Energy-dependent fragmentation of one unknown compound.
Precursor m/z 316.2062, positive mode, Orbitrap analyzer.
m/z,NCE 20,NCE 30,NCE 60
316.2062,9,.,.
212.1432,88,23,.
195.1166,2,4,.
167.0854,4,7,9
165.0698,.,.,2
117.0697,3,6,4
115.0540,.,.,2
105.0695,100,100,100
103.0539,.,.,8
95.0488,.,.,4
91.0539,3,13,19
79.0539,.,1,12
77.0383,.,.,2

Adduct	[M+H]+
Fragments	212.1432 C15H18N+, 105.0695 C8H9+, 91.0539 C7H7+, 79.0539 C6H7+
Formula	C23H25N
Class	Diphenylmethanes
Smiles	CC(NCCC(c1ccccc1)c1ccccc1)c1ccccc1
Name	fendiline
